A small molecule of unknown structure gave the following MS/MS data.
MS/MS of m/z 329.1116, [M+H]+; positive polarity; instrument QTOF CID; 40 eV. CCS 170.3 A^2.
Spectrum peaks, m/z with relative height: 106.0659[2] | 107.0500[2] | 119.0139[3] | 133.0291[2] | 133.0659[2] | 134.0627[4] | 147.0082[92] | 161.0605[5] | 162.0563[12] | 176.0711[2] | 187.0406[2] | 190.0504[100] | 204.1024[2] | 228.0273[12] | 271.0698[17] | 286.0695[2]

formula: C15H15F3N2O3
smiles: C=CCN(CC(F)(F)F)C(=O)c1ccc2c(c1)C(=O)NCCO2
